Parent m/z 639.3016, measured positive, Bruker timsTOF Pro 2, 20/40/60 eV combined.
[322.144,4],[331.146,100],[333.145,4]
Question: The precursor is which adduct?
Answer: [2M+Na]+
Question: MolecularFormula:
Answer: C16H24N2O2S
Question: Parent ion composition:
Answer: C32H48N4NaO4S2+
